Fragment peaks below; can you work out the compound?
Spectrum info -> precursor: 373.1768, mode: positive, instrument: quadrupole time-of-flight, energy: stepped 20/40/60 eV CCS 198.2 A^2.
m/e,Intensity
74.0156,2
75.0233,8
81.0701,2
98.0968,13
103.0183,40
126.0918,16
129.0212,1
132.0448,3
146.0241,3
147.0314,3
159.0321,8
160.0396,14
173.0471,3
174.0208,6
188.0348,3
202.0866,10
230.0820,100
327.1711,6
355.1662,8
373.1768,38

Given [M+H]+, one obtains M = 373.1768 - 1.0073 = 372.1695 Da.
Candidates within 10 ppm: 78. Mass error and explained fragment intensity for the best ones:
C20H24N2O5 +2.7 ppm, 95%
C18H26F2N2O2S +3.3 ppm, 95%
C11H29N6O4PS -3.6 ppm, 65%
C10H22F2N8O5 +3.8 ppm, 64%
Parsimony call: C20H24N2O5 (+2.7 ppm, RDBE 10) beats C18H26F2N2O2S, which covers the fragments equally but needs more heteroatom kinds.
MS2 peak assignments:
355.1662 C20H23N2O4+, loss of water (H2O)
230.0820 C13H12NO3+, loss of C7H13NO2
202.0866 C12H12NO2+, loss of C8H13NO3
160.0396 C9H6NO2+, loss of C11H19NO3
159.0321 C9H5NO2+, loss of C11H20NO3
126.0918 C7H12NO+, loss of C13H13NO4
103.0183 C7H3O+, loss of C13H22N2O4
98.0968 C6H12N+, loss of C14H13NO5
75.0233 C6H3+, loss of C14H22N2O5
Here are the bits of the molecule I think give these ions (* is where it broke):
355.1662 *C(=O)C1CCC(C)N(C(=O)c2ccc3c(c2)C(=O)N(CCCC)C3=O)C1
230.0820 *C(=O)c1ccc2c(c1)C(=O)N(CCCC)C2=O
202.0866 *c1ccc2c(c1)C(=O)N(CCCC)C2=O
160.0396 *CN1C(=O)c2ccc(*)cc2C1=O
It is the C20H24N2O5 compound drawn as CCCCN1C(=O)c2ccc(C(=O)N3CC(C(=O)O)CCC3C)cc2C1=O.
